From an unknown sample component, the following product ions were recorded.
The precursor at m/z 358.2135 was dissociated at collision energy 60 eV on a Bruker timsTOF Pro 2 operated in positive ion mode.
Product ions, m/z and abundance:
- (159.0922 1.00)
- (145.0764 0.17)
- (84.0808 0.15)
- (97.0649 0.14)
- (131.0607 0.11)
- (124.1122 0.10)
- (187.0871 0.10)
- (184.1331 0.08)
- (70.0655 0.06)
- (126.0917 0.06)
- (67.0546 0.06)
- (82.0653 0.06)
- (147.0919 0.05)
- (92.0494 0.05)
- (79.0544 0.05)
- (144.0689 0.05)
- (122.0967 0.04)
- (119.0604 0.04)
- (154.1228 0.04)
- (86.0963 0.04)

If [M+H]+ is correct, the neutral compound is 358.2135 - 1.0073 = 357.2062 Da.
We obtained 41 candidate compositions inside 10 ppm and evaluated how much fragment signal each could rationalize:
C13H27N9OS +0.8 ppm, 96%
C20H27N3O3 +2.7 ppm, 100%
C14H28N7O2P +5.6 ppm, 96%
Looks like C20H27N3O3 is the answer: fragments fit, +2.7 ppm, RDBE 9.
Subformula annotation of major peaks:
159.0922 C10H11N2+, loss of C10H17NO3
145.0764 C9H9N2+, loss of C11H19NO3
131.0607 C8H7N2+, loss of C12H21NO3
97.0649 C6H9O+, loss of C14H19N3O2
84.0808 C5H10N+, loss of C15H18N2O3
Substructures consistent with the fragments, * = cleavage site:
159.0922 *Cn1c(CC)nc2ccccc21
145.0764 *n1c(CC)nc2ccccc21
97.0649 *CC1(*)CCOCC1
Output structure CCc1nc2ccccc2n1CC(=O)N1CC(C)OC2(CCOCC2)C1, formula C20H27N3O3.
